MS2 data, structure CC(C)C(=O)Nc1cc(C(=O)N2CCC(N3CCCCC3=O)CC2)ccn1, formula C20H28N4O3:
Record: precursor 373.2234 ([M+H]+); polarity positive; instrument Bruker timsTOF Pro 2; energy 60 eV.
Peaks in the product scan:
204.1129:16 C11H14N3O+
191.0816:21 C10H11N2O2+
175.0871:10 C10H11N2O+
163.0871:10 C9H11N2O+
162.0665:6 C8H8N3O+
150.0662:21 C7H8N3O+
148.0760:4 C9H10NO+
138.0910:4 C8H12NO+
135.0920:8 C8H11N2+
121.0398:100 C6H5N2O+
100.0756:11 C5H10NO+
93.0448:42 C5H5N2+
84.0808:4 C5H10N+
82.0653:6 C5H8N+
71.0492:6 C4H7O+
66.0341:17 C4H4N+
